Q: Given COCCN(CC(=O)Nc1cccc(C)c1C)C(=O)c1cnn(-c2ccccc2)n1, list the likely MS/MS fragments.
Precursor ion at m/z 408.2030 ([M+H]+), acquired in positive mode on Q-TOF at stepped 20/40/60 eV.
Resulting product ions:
strong (>30%): 172.051 259.120
medium (5-30%): 117.046 287.114
weak (<5%): 89.035 89.039 116.048 173.047 287.110
